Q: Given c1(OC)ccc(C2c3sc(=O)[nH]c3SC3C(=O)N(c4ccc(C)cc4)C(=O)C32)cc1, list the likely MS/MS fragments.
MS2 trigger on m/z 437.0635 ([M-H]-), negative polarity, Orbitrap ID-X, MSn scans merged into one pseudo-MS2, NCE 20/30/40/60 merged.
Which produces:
moderate [5–30 %]: 163.022	234.976	254.998. intense [> 30 %]: 41.998	147.998	175.009	190.032	249.999.
